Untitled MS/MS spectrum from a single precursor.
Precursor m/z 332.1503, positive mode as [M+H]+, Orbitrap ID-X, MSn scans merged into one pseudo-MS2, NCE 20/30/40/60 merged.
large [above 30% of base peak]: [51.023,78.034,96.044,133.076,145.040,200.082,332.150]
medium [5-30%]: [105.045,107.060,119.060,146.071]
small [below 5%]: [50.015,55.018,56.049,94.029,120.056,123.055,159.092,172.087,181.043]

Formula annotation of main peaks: 200.082 C11H10N3O+; 145.040 C8H5N2O+; 133.076 C8H9N2+. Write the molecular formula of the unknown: C19H17N5O. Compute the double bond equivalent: 14. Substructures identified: benzene ring, pyridine, imidazole, pyrimidine. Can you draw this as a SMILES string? Cc1nc2ccccc2n1C1CN(c2cc(=O)n3ccccc3n2)C1.
